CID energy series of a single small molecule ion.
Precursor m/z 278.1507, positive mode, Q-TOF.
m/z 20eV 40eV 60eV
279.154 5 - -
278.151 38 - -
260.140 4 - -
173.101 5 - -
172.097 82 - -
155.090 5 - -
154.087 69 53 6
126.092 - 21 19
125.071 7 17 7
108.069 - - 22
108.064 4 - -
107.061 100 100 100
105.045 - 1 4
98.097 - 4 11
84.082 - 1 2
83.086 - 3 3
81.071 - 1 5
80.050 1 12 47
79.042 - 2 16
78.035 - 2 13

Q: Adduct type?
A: [M+H]+
Q: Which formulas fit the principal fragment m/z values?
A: 154.087 C8H12NO2+; 126.092 C7H12NO+; 125.071 C6H9N2O+; 108.069 C6H8N2+; 107.061 C6H7N2+; 98.097 C6H12N+; 80.050 C5H6N+; 79.042 C5H5N+
Q: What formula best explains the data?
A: C14H19N3O3
Q: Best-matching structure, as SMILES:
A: O=C(CC1CCCCNC1=O)Nc1cnccc1CO
